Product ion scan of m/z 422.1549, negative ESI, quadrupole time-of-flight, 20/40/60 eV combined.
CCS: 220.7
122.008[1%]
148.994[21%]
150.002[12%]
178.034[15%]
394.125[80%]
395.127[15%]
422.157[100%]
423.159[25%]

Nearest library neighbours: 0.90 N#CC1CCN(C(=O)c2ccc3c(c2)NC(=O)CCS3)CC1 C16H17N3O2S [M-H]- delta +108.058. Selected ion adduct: [M-H]-. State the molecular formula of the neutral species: C23H25N3O3S. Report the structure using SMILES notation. O=C1CCSc2ccc(C(=O)NCc3ccc(C(=O)N4CCCCC4)cc3)cc2N1. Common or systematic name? 4-oxo-N-{[4-(piperidine-1-carbonyl)phenyl]methyl}-2,3,4,5-tetrahydro-1,5-benzothiazepine-7-carboxamide.
